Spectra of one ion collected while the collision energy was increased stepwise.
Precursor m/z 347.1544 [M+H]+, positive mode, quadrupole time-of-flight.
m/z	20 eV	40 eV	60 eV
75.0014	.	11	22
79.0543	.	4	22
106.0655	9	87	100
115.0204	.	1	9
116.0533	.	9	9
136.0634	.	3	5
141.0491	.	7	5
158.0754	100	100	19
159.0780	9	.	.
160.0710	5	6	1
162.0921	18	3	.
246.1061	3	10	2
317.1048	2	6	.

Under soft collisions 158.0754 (C6H12N3S+) leads; under hard collisions 106.0655 (C7H8N+) leads.
FRAGMENTS: 246.1061 C13H16N3S+; 162.0921 C10H12NO+; 158.0754 C6H12N3S+; 106.0655 C7H8N+; 79.0543 C6H7+
FORMULA: C17H22N4O2S
SMILES: C(C)(C)Cc1nnc(NC(=O)C(NC(=O)CC)c2ccccc2)s1
NAME: N-({[5-(2-methylpropyl)-1,3,4-thiadiazol-2-yl]carbamoyl}(phenyl)methyl)propanamide
